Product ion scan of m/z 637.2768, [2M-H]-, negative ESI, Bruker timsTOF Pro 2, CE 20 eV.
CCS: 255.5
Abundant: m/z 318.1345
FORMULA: C17H21NO5
PRECURSOR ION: C34H41N2O10-
